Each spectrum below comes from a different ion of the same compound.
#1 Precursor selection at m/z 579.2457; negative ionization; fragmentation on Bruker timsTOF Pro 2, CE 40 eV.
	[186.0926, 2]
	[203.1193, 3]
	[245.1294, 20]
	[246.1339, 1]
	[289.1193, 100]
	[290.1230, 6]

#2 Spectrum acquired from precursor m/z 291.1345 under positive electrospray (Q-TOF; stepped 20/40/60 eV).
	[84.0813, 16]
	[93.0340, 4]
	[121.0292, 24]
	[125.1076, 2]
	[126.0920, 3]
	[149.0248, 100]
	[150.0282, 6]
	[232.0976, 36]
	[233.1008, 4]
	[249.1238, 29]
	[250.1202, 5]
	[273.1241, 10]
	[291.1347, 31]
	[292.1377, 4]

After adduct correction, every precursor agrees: 290.1265 from 579.2457 as [2M-H]-, 290.1272 from 291.1345 as [M+H]+.
Top-ranked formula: C15H18N2O4
Peak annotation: from the [2M-H]- precursor, 289.1193 C15H17N2O4-, 245.1294 C14H17N2O2-
Report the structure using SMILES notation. CC(=O)NC1CCCN(C(=O)c2ccc(C(=O)O)cc2)C1
Identify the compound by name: 4-(3-acetamidopiperidine-1-carbonyl)benzoic acid
